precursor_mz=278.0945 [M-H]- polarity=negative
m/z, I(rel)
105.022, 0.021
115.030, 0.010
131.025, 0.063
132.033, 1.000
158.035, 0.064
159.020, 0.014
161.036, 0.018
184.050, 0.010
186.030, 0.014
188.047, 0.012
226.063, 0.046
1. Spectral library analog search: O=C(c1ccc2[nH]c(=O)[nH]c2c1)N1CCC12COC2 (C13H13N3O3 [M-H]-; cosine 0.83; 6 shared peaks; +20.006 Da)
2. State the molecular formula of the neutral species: C13H14FN3O3
3. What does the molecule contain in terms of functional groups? amide; alcohol; benzene ring; pyrrolidine; imidazole
4. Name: 5-[(2S,4S)-4-fluoro-2-(hydroxymethyl)pyrrolidine-1-carbonyl]-2,3-dihydro-1H-1,3-benzodiazol-2-one
5. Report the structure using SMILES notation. O=C(c1ccc2[nH]c(=O)[nH]c2c1)N1CC(F)CC1CO
6. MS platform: Bruker timsTOF Pro 2
7. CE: 60 eV
8. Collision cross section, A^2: 166.3
